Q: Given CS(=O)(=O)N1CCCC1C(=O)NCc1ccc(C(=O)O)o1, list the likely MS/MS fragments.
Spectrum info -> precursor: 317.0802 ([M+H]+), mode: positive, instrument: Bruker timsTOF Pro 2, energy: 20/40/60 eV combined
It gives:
79.0203:26 97.0287:21 103.0558:47 129.1028:34 137.0594:21 167.0273:100
CCS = 174.5
